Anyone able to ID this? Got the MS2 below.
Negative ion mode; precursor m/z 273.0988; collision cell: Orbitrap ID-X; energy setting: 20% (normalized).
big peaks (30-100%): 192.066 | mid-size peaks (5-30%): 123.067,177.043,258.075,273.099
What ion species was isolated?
[M-H]-
MolecularFormula:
C13H14N4O3
Deduced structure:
COc1ccc(O)c(C(=O)N2CCn3cnnc3C2)c1
